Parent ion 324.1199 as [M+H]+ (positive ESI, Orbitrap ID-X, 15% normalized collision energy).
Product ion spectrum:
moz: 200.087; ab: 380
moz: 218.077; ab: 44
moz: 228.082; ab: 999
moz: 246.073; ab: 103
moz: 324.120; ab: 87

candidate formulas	C9H20F3N3O4S (-0.1 ppm), C15H13N7O2 (-1.4 ppm), C20H15F2NO (+1.4 ppm); 27 CHNOPSFCl formulas within 5 ppm
formula	C20H15F2NO
fragments	246.073 C14H10F2NO+; 228.082 C14H11FNO+; 200.087 C13H11FN+
neutral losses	C6H6 (benzene) to 246.073
groups	amide, benzene ring, aryl fluoride
name	Senicapoc
smiles	C(C(N)=O)(c1ccccc1)(c1ccc(F)cc1)c1ccc(F)cc1
